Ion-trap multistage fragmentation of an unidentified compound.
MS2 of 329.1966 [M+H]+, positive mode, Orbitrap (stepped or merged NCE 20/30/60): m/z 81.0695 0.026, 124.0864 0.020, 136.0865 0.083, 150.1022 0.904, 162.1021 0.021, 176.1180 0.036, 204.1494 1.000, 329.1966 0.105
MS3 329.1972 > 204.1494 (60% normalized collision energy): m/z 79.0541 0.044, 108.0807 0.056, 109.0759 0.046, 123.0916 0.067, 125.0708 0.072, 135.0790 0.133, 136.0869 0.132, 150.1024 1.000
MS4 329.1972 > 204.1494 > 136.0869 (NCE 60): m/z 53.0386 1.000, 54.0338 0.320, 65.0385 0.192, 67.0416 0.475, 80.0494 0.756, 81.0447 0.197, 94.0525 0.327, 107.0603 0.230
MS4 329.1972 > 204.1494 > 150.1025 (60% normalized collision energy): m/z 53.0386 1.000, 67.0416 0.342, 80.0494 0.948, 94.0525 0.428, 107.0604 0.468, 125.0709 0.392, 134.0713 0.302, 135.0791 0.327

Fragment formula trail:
C18H25N4O2+ -(C6H7NO2)-> C12H18N3+ -(C5H8)-> C7H10N3+
C18H25N4O2+ -(C6H7NO2)-> C12H18N3+ -(C4H6)-> C8H12N3+
{"formula": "C18H24N4O2", "smiles": "CCc1cnc(N2CCCC(COc3cccc(OC)n3)C2)nc1"}
